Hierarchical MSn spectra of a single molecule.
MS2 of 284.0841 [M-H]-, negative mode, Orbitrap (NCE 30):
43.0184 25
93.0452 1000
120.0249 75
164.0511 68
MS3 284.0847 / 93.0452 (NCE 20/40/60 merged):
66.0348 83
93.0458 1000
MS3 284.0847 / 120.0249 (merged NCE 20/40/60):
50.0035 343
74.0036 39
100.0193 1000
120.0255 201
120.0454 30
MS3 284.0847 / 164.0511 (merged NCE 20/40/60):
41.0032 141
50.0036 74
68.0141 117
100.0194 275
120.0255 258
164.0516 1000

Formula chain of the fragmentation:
C15H11FN3O2-, minus C10H6FNO2 gives C5H5N2-
C15H11FN3O2-, minus C8H8N2O2 gives C7H3FN-
Which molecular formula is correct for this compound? C15H12FN3O2. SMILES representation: O=C(Nc1cccnc1)C1CC(c2ccc(F)cc2)=NO1.
